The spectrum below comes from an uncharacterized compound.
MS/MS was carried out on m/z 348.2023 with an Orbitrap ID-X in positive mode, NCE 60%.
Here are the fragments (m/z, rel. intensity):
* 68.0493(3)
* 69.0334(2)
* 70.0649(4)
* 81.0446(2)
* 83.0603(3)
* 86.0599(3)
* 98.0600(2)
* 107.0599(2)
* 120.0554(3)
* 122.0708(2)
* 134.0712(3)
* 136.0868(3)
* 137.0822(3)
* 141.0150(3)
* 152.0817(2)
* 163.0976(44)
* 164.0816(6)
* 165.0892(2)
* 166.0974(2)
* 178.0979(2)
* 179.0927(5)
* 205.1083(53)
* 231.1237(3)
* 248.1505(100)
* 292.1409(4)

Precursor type [M+H]+; M(neutral) = 348.2023 - 1.0073 = 347.1950 Da.
Mass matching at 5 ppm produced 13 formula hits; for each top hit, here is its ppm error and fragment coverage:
C13H29F3N3O2P +0.2 ppm, 63%
C17H33NO2S2 -0.7 ppm, 68%
C11H26N9O2P +0.9 ppm, 78%
C17H25N5O3 -2.1 ppm, 99%
C15H24F3N5O +5.0 ppm, 39%
Since C17H25N5O3 explains more fragment intensity than any rival, it was chosen (-2.1 ppm, RDBE 8).
Peak-by-peak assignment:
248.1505 C12H18N5O+, loss of a Boc group, as isobutene + CO2 (C5H8O2)
205.1083 C10H13N4O+, loss of C7H13NO2
179.0927 C8H11N4O+, loss of C9H15NO2
164.0816 C8H10N3O+, loss of C9H16N2O2
163.0976 C8H11N4+, loss of C9H15NO3
Possible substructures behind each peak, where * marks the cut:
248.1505 *N1CCN(c2cncc(N3CCCC3=O)n2)CC1
179.0927 *N(*)c1cncc(N2CCCC2=O)n1
164.0816 *c1cncc(N2CCCC2=O)n1
163.0976 *c1cncc(N2CCN(*)CC2)n1
Assigned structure CC(C)(C)OC(=O)N1CCN(c2cncc(N3CCCC3=O)n2)CC1; molecular formula C17H25N5O3.
